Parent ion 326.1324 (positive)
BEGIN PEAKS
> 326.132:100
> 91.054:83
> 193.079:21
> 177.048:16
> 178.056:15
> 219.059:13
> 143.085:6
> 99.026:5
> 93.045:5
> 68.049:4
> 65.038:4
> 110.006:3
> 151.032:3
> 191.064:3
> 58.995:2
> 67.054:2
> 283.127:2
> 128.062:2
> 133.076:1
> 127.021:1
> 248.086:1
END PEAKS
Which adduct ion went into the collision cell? [M+H]+. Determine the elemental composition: C18H19N3OS. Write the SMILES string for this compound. CC(C)c1nc(-n2cccc2)sc1C(=O)NCc1ccccc1. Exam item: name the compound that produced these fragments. N-BENZYL-4-(PROPAN-2-YL)-2-(1H-PYRROL-1-YL)-1,3-THIAZOLE-5-CARBOXAMIDE. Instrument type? Orbitrap ID-X. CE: merged NCE 20/45/60.
